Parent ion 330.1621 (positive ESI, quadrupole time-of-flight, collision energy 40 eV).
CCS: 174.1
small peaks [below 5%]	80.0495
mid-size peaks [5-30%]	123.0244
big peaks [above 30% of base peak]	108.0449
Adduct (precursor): [M+H]+
Which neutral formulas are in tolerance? C12H26Cl2FN5 (-0.3 ppm), C18H20FN3O2 (+2.6 ppm), C18H23N3OS (-4.1 ppm), C15H21F6N (-9.1 ppm), C16H28NO2PS (-9.2 ppm); 42 CHNOPSFCl formulas within 10 ppm
Formula: C18H20FN3O2
Formula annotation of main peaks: 123.0244 C7H4FO+, 108.0449 C6H6NO+, 80.0495 C5H6N+
Identify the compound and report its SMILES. Cc1[nH]ccc1C(=O)NC1CCN(C(=O)c2ccccc2F)CC1
